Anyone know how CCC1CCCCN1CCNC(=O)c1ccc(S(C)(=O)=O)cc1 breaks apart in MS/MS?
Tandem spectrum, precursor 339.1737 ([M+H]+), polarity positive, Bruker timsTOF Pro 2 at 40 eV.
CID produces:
strong (>30%): 226.0540 [C10H12NO3S+] 183.0115 [C8H7O3S+]
medium (5-30%): 121.0290 147.0685 [C9H9NO+]
weak (<5%): 114.1281 [C7H16N+]
Ion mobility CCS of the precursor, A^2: 187.5
